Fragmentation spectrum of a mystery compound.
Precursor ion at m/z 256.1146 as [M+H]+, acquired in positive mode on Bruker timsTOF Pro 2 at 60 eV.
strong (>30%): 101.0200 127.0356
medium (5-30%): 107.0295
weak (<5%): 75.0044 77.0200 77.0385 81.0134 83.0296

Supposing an [M+H]+ ion, M works out to 256.1146 - 1.0073 = 255.1073 Da.
Note: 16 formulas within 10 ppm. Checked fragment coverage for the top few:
C8H21N3O2S2 -0.8 ppm, 60%
C13H15F2NO2 +0.9 ppm, 100%
C8H13N7O3 -2.6 ppm, 80%
C7H17N3O7 +2.6 ppm, 58%
C8H18FN3O3S +8.0 ppm, 78%
m/z 107.0295 is explained by C13H15F2NO2 as C7H4F+; no subformula of C8H13N7O3 matches it.
The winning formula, C13H15F2NO2, shows a +0.9 ppm deviation and RDBE 6.
Fragment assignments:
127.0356 C7H5F2+, loss of C6H11NO2
107.0295 C7H4F+, loss of C6H12FNO2
77.0385 C6H5+, loss of C7H11F2NO2; phenyl
So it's O=C(O)C1CCCN(Cc2cc(F)ccc2F)C1, which fits C13H15F2NO2.
